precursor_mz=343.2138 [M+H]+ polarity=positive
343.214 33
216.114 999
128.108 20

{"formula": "C19H26N4O2", "fragments": "216.114 C12H14N3O+", "smiles": "CCn1c(CCNC(=O)N2CCC3(CCO3)CC2)nc2ccccc21", "instrument": "Bruker timsTOF Pro 2", "collision_energy": "20 eV", "ccs": "188.1"}
